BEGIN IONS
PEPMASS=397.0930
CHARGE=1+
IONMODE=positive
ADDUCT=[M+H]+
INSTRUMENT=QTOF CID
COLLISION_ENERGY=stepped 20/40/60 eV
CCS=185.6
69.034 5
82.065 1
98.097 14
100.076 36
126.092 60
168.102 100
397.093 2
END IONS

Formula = C18H22BrFN2O2
Smiles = CC(CC(=O)N1CCc2c(Br)ccc(F)c2C1)N1CCCCC1=O
Name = 1-[4-(5-bromo-8-fluoro-1,2,3,4-tetrahydroisoquinolin-2-yl)-4-oxobutan-2-yl]piperidin-2-one
